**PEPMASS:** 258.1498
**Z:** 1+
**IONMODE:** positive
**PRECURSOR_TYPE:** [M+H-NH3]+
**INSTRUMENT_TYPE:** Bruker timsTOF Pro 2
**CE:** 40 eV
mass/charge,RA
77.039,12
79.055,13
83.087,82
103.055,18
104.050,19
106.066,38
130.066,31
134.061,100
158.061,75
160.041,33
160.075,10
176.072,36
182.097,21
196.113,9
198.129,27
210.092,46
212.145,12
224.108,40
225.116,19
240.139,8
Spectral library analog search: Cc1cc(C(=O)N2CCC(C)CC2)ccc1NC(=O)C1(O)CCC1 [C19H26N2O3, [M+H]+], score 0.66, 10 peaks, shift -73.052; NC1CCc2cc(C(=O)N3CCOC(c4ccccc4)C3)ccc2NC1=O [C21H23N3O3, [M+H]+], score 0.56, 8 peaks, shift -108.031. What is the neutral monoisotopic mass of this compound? 274.1681. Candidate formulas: C9H22N8S (+0.9 ppm), C14H27O3P (-2.6 ppm), C16H22N2O2 (+3.4 ppm), C11H22F4N2O (+8.2 ppm); 10 CHNOPSFCl formulas within 10 ppm. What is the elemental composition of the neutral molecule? C16H22N2O2. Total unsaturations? 7. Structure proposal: Cc1cccc(NC(=O)CC(C)(C)C2CC2)c1C(N)=O.
